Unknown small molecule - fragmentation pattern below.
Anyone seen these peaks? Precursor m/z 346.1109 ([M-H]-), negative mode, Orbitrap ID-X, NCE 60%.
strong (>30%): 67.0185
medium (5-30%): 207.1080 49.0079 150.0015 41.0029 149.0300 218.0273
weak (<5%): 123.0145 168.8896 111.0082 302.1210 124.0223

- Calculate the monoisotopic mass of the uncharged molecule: 347.1191
- Precursor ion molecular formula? C18H20NO4S-
- Main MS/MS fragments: 207.1080 C12H17NS-; 67.0185 C4H3O-; 49.0079 C4H-
- What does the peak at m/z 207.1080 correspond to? C12H17NS-
- Seeing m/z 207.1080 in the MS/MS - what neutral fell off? C6H3O4
- From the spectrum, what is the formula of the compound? C18H21NO4S
- DBE: 9
- Which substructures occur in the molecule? carboxylic acid; amide; furan; thiophene
- Proposed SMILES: CC(C)(C)C1CCc2c(sc(NC(=O)c3ccco3)c2C(=O)O)C1
- What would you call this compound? CaCCinh-A01
